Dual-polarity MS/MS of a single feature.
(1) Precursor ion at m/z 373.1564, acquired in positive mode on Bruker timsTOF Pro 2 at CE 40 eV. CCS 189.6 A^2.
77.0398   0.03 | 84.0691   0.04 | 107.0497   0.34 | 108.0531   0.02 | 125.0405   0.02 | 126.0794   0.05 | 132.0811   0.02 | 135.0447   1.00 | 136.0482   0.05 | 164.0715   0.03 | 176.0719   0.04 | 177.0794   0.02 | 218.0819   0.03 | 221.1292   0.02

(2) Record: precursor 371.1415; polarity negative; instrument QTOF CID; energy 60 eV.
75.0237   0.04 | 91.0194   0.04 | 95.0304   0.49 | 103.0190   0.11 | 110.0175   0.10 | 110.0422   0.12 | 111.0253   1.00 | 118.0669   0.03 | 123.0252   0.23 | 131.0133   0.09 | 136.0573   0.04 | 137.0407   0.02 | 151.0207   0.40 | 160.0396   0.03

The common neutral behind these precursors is 372.1491 from 373.1564 as [M+H]+, 372.1488 from 371.1415 as [M-H]-.
formula	C20H21FN2O4
fragments	from the [M+H]+ precursor, 126.0794 C6H10N2O+, 107.0497 C7H7O+, 84.0691 C4H8N2+
smiles	O=C(O)c1ccc(CN2CCN(C(=O)COc3ccc(F)cc3)CC2)cc1
